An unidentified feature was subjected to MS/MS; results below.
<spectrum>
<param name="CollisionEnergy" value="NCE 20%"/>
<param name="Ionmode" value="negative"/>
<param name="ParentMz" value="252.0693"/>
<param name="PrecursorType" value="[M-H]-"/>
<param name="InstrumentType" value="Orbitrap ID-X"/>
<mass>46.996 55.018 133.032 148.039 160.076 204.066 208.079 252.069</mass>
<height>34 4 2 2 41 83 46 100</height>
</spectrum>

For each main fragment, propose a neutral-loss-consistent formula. 208.079 C11H14NOS-, 204.066 C11H10NO3-, 160.076 C10H10NO-. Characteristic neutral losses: CO2 (carbon dioxide) to 208.079; CH4S (methanethiol) to 204.066. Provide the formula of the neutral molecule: C12H15NO3S. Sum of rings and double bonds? 6. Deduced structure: CSCC(C)C(=O)Nc1ccc(C(=O)O)cc1.
